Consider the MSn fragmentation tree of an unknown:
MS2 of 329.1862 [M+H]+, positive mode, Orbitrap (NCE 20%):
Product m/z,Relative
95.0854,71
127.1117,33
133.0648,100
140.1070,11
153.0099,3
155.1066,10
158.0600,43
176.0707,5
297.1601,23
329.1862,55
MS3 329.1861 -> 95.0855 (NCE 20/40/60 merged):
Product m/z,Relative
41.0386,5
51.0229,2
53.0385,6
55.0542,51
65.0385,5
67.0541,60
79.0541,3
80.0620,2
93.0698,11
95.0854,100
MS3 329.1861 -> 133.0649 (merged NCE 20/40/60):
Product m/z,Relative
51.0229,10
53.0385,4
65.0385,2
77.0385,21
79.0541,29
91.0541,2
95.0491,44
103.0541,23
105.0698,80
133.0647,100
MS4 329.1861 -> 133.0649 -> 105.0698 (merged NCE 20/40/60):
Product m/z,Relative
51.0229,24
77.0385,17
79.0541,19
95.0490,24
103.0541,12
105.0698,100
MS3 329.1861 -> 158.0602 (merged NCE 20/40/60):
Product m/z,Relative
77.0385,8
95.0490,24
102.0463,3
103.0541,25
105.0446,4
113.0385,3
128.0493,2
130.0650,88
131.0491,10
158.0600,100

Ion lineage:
C19H25N2O3+ -(C12H14N2O3)-> C7H11+
C19H25N2O3+ -(C10H16N2O2)-> C9H9O+ -(CO)-> C8H9+
C19H25N2O3+ -(C9H17NO2)-> C10H8NO+
Which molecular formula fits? C19H24N2O3. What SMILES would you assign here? COCCC1(c2nc(C3CCOc4ccccc43)no2)CCCC1.
